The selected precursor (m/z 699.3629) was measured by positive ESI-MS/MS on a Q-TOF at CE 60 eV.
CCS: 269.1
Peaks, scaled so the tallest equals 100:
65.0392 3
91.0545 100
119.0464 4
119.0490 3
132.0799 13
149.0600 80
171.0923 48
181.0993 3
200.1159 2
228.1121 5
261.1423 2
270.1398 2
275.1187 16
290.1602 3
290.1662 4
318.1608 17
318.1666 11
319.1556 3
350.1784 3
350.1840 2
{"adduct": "[2M+H]+", "neutral_mass": "349.1790", "precursor_ion": "C42H47N6O4+", "fragments": "318.1608 C20H20N3O+, 275.1187 C18H15N2O+, 171.0923 C11H11N2+, 149.0600 C9H9O2+, 91.0545 C7H7+", "diagnostic_ions": "91.0545 = benzyl/tropylium", "formula": "C21H23N3O2", "rdbe": "12", "groups": "amide; methoxy; benzene ring; pyrazole", "smiles": "COCc1ccc(C(=O)N(C)Cc2cnn(Cc3ccccc3)c2)cc1"}
